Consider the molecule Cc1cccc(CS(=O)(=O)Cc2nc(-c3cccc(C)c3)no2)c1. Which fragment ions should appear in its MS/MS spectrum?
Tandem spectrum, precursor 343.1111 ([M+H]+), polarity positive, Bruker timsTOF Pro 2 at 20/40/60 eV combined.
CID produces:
high [> 30 %]	105.0703 [C8H9+]
mid [5–30 %]	77.0390 [C6H5+]	79.0548 [C6H7+]	103.0546 [C8H7+]	119.0860	133.0766 [C8H9N2+]
low [≤ 5 %]	91.0546 [C7H7+]	121.0656
